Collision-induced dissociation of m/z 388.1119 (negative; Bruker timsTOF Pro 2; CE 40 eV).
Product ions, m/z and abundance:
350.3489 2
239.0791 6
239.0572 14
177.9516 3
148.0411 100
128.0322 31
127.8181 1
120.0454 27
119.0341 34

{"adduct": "[M-H]-", "neutral_mass": "389.1187", "fragments": "128.0322 C6H4F2N-; 120.0454 C7H6NO-", "formula": "C19H17F2N3O4", "rdbe": "12", "smiles": "O=C(CCN1C(=O)COc2ccccc21)NCC(=O)Nc1ccc(F)c(F)c1"}
